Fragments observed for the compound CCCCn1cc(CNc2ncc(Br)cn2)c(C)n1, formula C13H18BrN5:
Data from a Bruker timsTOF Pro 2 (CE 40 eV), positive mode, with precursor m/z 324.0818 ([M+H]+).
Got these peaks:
83.061/0.31 | 95.061/1.00 | 109.077/0.19 | 139.124/0.20 | 151.124/0.36 | 173.967/0.28 |
185.967/0.88
Ion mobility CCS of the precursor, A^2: 172.5
